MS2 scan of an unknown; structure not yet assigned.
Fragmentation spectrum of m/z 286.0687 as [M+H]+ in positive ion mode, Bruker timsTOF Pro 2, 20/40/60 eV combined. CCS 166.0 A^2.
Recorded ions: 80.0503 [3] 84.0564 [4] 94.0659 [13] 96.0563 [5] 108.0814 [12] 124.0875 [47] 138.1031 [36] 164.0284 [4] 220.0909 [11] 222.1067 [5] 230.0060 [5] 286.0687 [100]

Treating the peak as [M+H]+ leaves a neutral of 286.0687 - 1.0073 = 285.0614 Da.
For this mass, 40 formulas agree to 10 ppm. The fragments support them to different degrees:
C9H20NO3PS2 -2.8 ppm, 100%
C11H15N3O2S2 +3.0 ppm, 100%
C13H16ClNO2S +8.4 ppm, 100%
C12H16NO3PS +9.0 ppm, 100%
Tied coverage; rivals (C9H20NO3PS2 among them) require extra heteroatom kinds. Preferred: C11H15N3O2S2, +3.0 ppm, RDBE 6.
Working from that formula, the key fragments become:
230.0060 C7H8N3O2S2+, loss of butene (C4H8)
138.1031 C7H12N3+, loss of C4H4O2S2
124.0875 C6H10N3+, loss of C5H6O2S2
108.0814 C7H10N+, loss of C4H6N2O2S2
94.0659 C6H8N+, loss of C5H8N2O2S2
84.0564 C3H6N3+, loss of C8H10O2S2
These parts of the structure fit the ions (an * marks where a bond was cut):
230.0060 *c1cc(NS(=O)(=O)c2cccs2)[nH]n1
138.1031 *Nc1cc(C(C)(C)C)n[nH]1
84.0564 *Nc1cc(*)n[nH]1
Conclusion: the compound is CC(C)(C)c1cc(NS(=O)(=O)c2cccs2)[nH]n1, formula C11H15N3O2S2.
